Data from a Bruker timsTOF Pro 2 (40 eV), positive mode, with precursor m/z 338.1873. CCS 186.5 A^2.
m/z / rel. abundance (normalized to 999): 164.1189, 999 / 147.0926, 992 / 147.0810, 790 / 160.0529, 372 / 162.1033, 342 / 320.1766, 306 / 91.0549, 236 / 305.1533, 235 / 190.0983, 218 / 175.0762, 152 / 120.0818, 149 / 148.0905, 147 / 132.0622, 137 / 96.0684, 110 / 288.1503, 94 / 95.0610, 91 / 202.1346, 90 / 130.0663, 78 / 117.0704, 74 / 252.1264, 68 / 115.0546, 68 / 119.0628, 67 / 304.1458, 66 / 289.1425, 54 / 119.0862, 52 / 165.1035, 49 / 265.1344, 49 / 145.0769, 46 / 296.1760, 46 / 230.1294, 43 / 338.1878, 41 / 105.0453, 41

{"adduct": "[M+H]+", "neutral_mass": "337.1790", "precursor_ion": "C20H24N3O2+", "fragments": "164.1189 C9H14N3+; 147.0926 C9H11N2+; 147.0810 C10H11O+", "diagnostic_ions": "91.0549 = benzyl/tropylium", "formula": "C20H23N3O2", "rdbe": "11", "groups": "amide; methoxy; aniline nitrogen; benzene ring; pyridine; pyrrolidine", "smiles": "C1CCCN1c1ccc(NC(=O)C2CC2c2ccccc2OC)nc1"}
